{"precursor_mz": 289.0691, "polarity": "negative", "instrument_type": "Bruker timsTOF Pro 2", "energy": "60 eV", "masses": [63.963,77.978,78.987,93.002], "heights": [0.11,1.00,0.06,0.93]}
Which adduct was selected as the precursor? [M-H]-. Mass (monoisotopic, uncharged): 290.0759. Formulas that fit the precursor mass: C13H13F3O4 (-0.7 ppm), C11H18N2O3S2 (+1.7 ppm), C16H15FO2S (-4.5 ppm), C9H15FN6S2 (-6.9 ppm), C8H20Cl2N4OS (+10.0 ppm); 51 CHNOPSFCl formulas within 10 ppm. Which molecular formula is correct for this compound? C11H18N2O3S2. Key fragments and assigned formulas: 93.002 C2H5O2S-, 77.978 CH2O2S-, 63.963 O2S-. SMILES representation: Cc1ccsc1CN(C)C(=O)NCCS(C)(=O)=O. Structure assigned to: 3-(2-methanesulfonylethyl)-1-methyl-1-[(3-methylthiophen-2-yl)methyl]urea.
